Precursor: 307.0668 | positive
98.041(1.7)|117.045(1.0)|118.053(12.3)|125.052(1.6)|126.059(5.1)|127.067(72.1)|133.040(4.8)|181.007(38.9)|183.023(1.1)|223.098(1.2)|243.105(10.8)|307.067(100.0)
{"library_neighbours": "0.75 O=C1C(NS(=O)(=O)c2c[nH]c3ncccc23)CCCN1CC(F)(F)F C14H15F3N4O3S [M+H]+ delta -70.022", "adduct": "[M+H]+", "candidate_formulas": "C13H11FN4O2S (+2.8 ppm), C7H13F3N4O4S (-4.7 ppm), C10H15ClF4N2S (+4.8 ppm); 74 CHNOPSFCl formulas within 10 ppm", "formula": "C13H11FN4O2S", "name": "N-(3-fluoropyridin-2-yl)-N-methyl-1H-pyrrolo[2,3-b]pyridine-3-sulfonamide", "smiles": "CN(c1ncccc1F)S(=O)(=O)c1c[nH]c2ncccc12", "instrument": "Bruker timsTOF Pro 2", "collision_energy": "20 eV", "ccs": "167.3"}
